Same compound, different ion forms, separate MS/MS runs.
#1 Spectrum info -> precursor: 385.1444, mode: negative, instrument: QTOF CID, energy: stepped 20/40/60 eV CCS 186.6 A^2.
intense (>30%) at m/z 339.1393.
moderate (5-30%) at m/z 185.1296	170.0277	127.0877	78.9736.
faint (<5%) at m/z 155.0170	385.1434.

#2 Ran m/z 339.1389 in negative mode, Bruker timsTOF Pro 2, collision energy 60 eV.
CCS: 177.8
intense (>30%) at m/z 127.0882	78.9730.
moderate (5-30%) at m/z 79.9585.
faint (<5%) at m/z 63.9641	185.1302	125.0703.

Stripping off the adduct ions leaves 340.1462 from 385.1444 as [M+HCOO]-, 340.1462 from 339.1389 as [M-H]-.
FORMULA	C16H24N2O4S
FRAGMENTS	from the [M-H]- precursor, 185.1302 C9H17N2O2-, 127.0882 C6H11N2O-, 79.9585 O3S-, 78.9730 HNO2S-, 63.9641 O2S-
SMILES	O=C(NCCCO)C1CCN(S(=O)(=O)Cc2ccccc2)CC1
